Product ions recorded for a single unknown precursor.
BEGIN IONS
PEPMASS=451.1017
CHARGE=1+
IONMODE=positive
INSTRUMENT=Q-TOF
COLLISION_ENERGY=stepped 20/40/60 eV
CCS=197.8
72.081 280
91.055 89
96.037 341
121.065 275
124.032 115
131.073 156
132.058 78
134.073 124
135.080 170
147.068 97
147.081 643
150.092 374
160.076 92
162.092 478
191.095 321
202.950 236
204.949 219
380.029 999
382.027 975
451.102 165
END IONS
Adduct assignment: [M+H]+
What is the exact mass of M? 450.0954
Which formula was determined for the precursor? C21H25BrFN2O3+
Fragment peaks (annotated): 380.029 C17H16BrFNO3+; 202.950 C7H5BrFO+; 150.092 C9H12NO+; 135.080 C9H11O+; 131.073 C9H9N+; 121.065 C8H9O+; 96.037 C6H5F+; 72.081 C4H10N+
Determine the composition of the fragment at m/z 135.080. C9H11O+
Losses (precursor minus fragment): C4H9N (pyrrolidine) to 380.029
Key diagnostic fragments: 91.055 = benzyl/tropylium
Candidate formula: C21H24BrFN2O3
Compute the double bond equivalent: 10
Predicted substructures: amide; methoxy; tertiary amine; benzene ring; pyrrolidine; aryl fluoride; aryl bromide
Top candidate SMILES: COc1ccc(C(CNC(=O)COc2ccc(F)cc2Br)N2CCCC2)cc1
